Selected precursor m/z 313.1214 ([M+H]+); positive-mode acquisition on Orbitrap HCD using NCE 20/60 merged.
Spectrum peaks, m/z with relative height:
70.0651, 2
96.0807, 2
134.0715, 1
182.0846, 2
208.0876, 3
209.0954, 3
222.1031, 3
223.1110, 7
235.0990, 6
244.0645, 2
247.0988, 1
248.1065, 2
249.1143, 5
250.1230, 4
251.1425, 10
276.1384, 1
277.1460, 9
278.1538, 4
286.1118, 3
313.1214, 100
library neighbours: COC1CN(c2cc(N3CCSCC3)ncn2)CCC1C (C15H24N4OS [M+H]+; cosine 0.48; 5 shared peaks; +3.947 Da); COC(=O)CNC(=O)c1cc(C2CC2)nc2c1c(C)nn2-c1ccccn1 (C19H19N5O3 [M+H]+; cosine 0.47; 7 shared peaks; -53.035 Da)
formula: C17H17ClN4
neutral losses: ClH (hydrogen chloride) to 277.1460
smiles: C1CCCN1c1cc(C)nc2c(-c3ccccc3Cl)cnn12
